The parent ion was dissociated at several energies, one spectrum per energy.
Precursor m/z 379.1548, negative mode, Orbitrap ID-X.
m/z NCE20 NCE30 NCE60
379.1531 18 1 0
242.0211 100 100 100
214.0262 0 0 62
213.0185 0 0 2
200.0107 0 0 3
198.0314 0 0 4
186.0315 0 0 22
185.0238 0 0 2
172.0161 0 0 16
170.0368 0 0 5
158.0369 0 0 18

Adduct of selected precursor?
[M-H]-
Identify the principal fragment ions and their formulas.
242.0211 C13H6O5-; 214.0262 C12H6O4-
Deduce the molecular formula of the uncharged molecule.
C23H24O5
Predicted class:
1-benzopyrans
Structure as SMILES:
CC(C)=CCCC(C)=CCOc1ccc2oc3cc(O)cc(O)c3c(=O)c2c1
Name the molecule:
7-[(2E)-3,7-dimethylocta-2,6-dienoxy]-1,3-dihydroxyxanthen-9-one
